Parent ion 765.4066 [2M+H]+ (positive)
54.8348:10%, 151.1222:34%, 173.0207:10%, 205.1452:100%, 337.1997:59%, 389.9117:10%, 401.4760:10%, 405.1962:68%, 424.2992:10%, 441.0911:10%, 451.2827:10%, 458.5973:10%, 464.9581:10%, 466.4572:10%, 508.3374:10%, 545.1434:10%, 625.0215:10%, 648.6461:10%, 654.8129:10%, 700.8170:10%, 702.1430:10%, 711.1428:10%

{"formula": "C21H26N4O3", "precursor_ion": "C42H53N8O6+", "fragments": "205.1452 C11H17N4+", "name": "2-(3-oxo-3-{4-[4-(propan-2-yl)pyrimidin-2-yl]piperazin-1-yl}propyl)benzoic acid", "smiles": "CC(C)c1ccnc(N2CCN(C(=O)CCc3ccccc3C(=O)O)CC2)n1", "instrument": "Bruker timsTOF Pro 2", "collision_energy": "60 eV", "ccs": "265.5"}
